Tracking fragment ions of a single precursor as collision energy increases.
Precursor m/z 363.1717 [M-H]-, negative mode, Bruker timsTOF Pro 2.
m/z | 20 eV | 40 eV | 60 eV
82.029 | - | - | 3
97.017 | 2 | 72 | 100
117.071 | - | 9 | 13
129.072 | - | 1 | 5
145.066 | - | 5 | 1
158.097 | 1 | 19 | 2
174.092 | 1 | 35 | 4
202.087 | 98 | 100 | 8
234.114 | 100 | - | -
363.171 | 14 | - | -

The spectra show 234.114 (C13H16NO3-) as the strongest signal at low energy, with 97.017 (C4H3NO2-) taking its place at high energy.
Fragments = 234.114 C13H16NO3-, 202.087 C12H12NO2-, 174.092 C11H12NO-, 158.097 C11H12N-, 117.071 C9H9-, 97.017 C4H3NO2-
Formula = C22H24N2O3
Smiles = COC(=O)C(Cc1c[nH]c2ccccc12)NC(=O)CCc1ccc(C)cc1
